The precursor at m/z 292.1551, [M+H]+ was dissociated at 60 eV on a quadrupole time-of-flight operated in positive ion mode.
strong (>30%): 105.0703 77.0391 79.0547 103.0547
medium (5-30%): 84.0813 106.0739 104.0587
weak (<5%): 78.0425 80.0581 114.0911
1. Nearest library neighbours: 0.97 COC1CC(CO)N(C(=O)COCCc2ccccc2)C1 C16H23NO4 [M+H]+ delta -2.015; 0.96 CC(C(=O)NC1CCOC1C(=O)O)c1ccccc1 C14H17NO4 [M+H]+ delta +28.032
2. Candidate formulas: C13H22FNO5 (-1.3 ppm), C16H21NO4 (+2.6 ppm), C17H22FNS (+7.3 ppm), C11H19F2N5O2 (-9.8 ppm); 18 CHNOPSFCl formulas within 10 ppm
3. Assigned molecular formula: C16H21NO4
4. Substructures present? carboxylic acid, amide, benzene ring, piperidine
5. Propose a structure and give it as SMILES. O=C(O)C1CCCCN1C(=O)COCCc1ccccc1
